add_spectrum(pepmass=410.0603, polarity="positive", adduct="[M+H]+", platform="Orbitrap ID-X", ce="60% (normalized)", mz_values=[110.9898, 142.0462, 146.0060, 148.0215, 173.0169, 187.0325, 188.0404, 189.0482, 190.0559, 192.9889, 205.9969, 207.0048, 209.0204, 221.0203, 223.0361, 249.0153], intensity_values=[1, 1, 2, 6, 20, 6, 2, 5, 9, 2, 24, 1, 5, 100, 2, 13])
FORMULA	C18H14F3N3OS2
GROUPS	amide; thioether; benzene ring; thiophene; pyrimidine; trifluoromethyl
NAME	2-(6,7-dihydro-5H-cyclopenta[4,5]thieno[2,3-d]pyrimidin-4-ylsulfanyl)-N-[3-(trifluoromethyl)phenyl]acetamide
SMILES	O=C(CSc1ncnc2sc3c(c12)CCC3)Nc1cccc(C(F)(F)F)c1
